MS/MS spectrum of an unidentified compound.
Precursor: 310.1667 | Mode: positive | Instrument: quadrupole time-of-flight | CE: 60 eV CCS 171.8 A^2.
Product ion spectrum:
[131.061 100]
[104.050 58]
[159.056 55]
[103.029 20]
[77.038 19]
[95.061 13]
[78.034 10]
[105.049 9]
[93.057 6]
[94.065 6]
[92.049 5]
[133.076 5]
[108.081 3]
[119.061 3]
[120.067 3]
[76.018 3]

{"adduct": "[M+H]+", "formula": "C17H19N5O", "smiles": "Cc1cccc2nc(C(=O)N3CCCC3c3cnn(C)c3)cn12"}
